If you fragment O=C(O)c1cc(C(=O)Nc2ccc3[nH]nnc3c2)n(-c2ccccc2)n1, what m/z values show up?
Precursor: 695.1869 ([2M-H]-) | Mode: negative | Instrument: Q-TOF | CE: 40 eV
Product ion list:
<143.061, 2> = C9H7N2-,<159.031, 66> = C7H3N4O-,<187.051, 4> = C10H7N2O2-,<303.100, 43> = C16H11N6O-,<347.090, 100> = C17H11N6O3-
